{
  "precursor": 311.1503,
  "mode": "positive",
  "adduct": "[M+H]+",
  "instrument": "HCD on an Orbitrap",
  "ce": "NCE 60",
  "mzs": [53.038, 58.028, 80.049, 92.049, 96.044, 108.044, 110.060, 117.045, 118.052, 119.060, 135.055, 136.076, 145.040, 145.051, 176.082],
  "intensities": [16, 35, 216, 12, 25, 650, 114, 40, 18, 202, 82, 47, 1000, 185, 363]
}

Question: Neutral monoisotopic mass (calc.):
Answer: 310.1430
Question: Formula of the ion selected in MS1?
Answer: C17H19N4O2+
Question: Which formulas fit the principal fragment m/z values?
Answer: 176.082 C9H10N3O+, 145.040 C8H5N2O+, 108.044 C6H6NO+
Question: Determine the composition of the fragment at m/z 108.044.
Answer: C6H6NO+
Question: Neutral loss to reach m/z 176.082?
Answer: C8H9NO
Question: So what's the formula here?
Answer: C17H18N4O2
Question: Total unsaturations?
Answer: 11
Question: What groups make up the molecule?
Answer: amide; benzene ring; pyridine; imidazole
Question: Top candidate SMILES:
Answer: CCOc1ncccc1CN(C)C(=O)c1ccc2nc[nH]c2c1
Question: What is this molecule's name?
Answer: N-[(2-ETHOXYPYRIDIN-3-YL)METHYL]-N-METHYL-1H-1,3-BENZODIAZOLE-5-CARBOXAMIDE
